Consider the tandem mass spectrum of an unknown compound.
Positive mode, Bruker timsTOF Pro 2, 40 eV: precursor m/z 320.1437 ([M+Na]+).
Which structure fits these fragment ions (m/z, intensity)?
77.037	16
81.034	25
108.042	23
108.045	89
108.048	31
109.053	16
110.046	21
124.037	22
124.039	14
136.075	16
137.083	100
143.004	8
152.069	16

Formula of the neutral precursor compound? C16H21F2NO2
Putative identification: 2,5-difluoro-N-{[1-(2-methoxyethyl)cyclopentyl]methyl}benzamide
Structure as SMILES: COCCC1(CNC(=O)c2cc(F)ccc2F)CCCC1
